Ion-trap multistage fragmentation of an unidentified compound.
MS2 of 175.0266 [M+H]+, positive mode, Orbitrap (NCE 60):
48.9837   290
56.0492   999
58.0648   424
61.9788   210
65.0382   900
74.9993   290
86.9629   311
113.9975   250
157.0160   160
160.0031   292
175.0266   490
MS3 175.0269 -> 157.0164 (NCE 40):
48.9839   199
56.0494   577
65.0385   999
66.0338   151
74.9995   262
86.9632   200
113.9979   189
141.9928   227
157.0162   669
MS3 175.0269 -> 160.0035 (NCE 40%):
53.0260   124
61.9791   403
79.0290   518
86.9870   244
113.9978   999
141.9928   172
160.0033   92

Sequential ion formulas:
C6H8ClN2O2+ -(H2O)-> C6H6ClN2O+
C6H8ClN2O2+ -(CH3)-> C5H5ClN2O2+
- Best-fit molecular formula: C6H7ClN2O2
- Annotation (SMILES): CCc1[nH]nc(C(=O)O)c1Cl
